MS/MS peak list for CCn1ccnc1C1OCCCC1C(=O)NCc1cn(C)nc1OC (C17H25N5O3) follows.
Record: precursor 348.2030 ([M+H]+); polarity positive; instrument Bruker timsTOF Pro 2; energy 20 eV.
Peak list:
348.204:440[C17H26N5O3+] 236.140:49[C12H18N3O2+] 207.113:313[C11H15N2O2+] 181.134:110[C10H17N2O+] 125.071:999[C6H9N2O+]
Collision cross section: 181.8
